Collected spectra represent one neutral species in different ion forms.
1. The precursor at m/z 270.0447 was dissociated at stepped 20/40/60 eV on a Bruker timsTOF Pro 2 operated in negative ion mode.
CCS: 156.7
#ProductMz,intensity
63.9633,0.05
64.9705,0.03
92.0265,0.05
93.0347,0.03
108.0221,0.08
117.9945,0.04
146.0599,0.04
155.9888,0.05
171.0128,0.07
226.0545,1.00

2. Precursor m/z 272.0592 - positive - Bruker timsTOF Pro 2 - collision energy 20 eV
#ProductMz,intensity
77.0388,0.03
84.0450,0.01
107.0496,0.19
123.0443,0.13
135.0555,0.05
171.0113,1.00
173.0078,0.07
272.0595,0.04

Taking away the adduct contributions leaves 271.0520 from 270.0447 as [M-H]-, 271.0519 from 272.0592 as [M+H]+.
Q: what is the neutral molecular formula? C11H13NO5S. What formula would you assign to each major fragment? from the [M-H]- precursor, 226.0545 C10H12NO3S-; 171.0128 C7H7O3S-; 155.9888 C6H4O3S-; 92.0265 C6H4O-; 63.9633 O2S-. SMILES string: S(=O)(=O)(c1ccc(OC)cc1)N1CC(C(=O)O)C1. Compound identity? 1-(4-methoxybenzenesulfonyl)azetidine-3-carboxylic acid.
